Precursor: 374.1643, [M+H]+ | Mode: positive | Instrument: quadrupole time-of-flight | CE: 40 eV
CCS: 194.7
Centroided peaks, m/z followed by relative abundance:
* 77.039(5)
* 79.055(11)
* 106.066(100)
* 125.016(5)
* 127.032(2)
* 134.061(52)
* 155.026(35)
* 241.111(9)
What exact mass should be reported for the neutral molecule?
373.1557
Ion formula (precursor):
C20H25ClN3O2+
For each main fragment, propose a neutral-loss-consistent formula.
241.111 C12H18ClN2O+, 155.026 C8H8ClO+, 134.061 C8H8NO+, 125.016 C7H6Cl+, 106.066 C7H8N+, 79.055 C6H7+, 77.039 C6H5+
Assignment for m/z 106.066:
C7H8N+
Which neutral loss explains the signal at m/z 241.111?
C8H7NO
Can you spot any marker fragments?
125.016 = chlorobenzyl; 77.039 = phenyl
Suggest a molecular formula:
C20H24ClN3O2
Double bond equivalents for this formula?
10
Functional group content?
amide, methoxy, tertiary amine, benzene ring, piperazine, aryl chloride
Annotated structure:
COc1ccc(Cl)cc1CN1CCN(C(=O)c2cc[nH]c2C2CC2)CC1
